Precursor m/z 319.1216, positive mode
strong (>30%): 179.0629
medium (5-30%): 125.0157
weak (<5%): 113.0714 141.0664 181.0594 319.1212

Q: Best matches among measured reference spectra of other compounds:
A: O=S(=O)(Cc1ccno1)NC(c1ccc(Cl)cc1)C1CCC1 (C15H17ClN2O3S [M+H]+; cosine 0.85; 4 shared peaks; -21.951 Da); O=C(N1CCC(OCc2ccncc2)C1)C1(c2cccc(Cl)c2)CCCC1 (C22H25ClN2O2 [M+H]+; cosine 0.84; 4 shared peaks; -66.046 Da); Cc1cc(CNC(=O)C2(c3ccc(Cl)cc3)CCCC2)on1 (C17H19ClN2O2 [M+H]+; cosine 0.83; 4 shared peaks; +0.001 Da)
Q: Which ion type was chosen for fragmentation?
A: [M+H]+
Q: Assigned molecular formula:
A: C17H19ClN2O2
Q: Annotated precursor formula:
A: C17H20ClN2O2+
Q: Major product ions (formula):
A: 179.0629 C11H12Cl+, 141.0664 C6H9N2O2+, 125.0157 C7H6Cl+
Q: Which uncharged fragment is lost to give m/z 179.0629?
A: C6H8N2O2
Q: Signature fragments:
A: 125.0157 = chlorobenzyl
Q: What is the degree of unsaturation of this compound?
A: 9
Q: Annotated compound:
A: 1-(3-chlorophenyl)-N-(3,5-dimethyl-1,2-oxazol-4-yl)cyclopentane-1-carboxamide
Q: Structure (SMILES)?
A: Cc1noc(C)c1NC(=O)C1(c2cccc(Cl)c2)CCCC1
Q: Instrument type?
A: Bruker timsTOF Pro 2
Q: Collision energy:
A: 20 eV
Q: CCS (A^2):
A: 177.2
